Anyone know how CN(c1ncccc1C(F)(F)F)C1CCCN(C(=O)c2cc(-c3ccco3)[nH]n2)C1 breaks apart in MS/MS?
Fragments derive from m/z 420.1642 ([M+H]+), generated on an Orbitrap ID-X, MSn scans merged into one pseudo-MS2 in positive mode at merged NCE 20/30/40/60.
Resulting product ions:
mz: 51.0229 77.0384 78.0337 105.0333 106.0286 161.0344 179.0450 244.1079
abundance: 100 44 35 32 54 72 66 84
annotation: [C4H3+] - [C5H4N+] - - [C8H5N2O2+] - [C13H14N3O2+]
